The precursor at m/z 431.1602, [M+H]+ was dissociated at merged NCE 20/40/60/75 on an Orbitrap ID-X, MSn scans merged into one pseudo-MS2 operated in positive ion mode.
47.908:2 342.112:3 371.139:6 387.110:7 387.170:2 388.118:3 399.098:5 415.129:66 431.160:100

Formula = C25H22N2O5
Smiles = c12ccc(C(=O)O)cc1C(=O)OC21c2ccc(N(C)C)cc2Oc2cc(N(C)C)ccc21
